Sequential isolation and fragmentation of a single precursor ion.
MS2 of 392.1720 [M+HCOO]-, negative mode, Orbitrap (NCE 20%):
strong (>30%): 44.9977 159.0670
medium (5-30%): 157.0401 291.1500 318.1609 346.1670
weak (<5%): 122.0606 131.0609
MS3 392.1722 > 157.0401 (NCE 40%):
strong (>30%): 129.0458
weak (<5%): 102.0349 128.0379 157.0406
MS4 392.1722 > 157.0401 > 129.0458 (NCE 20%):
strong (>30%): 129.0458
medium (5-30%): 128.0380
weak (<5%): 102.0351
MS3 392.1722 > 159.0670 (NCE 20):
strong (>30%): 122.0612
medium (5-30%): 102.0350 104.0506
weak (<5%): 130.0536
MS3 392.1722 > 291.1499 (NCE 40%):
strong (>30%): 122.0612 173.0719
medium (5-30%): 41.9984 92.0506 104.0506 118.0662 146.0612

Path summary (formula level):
C21H22N5O3- -(C13H15NO3)-> C8H7N4-
Empirical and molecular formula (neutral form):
C20H21N5O
Resolved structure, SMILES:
CC1(c2ccccc2)CC(NC(=O)Cc2ccc(-n3cnnn3)cc2)C1
